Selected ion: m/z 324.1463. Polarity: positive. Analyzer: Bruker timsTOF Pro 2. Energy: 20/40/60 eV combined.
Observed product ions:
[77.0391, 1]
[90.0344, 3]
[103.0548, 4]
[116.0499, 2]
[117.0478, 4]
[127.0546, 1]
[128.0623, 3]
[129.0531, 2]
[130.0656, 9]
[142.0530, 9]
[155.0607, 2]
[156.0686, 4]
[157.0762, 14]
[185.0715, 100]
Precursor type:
[M+H]+
Predicted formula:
C17H17N5O2
Candidate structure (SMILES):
Cc1cnn(-c2ccc(C(=O)NCc3nnc(C4CC4)o3)cc2)c1
